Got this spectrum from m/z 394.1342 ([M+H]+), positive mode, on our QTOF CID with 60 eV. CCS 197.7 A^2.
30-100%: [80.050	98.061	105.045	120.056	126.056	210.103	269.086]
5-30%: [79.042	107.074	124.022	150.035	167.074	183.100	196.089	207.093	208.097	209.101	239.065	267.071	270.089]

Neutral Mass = 393.1259
Precursor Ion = C20H20N5O2S+
Fragments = 269.086 C14H13N4S+, 126.056 C6H8NO2+, 124.022 C6H6NS+, 98.061 C5H8NO+, 80.050 C5H6N+
Formula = C20H19N5O2S
Rdbe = 14
Groups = imide; thioether; benzene ring; pyridine
Smiles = Cc1ccc(-n2c(SCCN3C(=O)CCC3=O)nnc2-c2ccncc2)cc1
